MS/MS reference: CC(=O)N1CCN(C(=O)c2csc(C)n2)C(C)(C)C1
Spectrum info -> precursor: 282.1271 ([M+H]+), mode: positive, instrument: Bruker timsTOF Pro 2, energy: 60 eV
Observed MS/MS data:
strong (>30%): 125.017 126.001
medium (5-30%): 83.990 98.006 169.044
weak (<5%): 84.974 98.096
Ion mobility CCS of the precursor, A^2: 161.9
